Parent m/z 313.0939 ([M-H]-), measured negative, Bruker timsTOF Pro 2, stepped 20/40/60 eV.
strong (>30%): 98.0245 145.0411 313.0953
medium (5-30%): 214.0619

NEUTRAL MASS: 314.1015
FORMULA: C15H14N4O4
SMILES: O=C(NCCN1C(=O)CCC1=O)c1nc2ccccc2c(=O)[nH]1
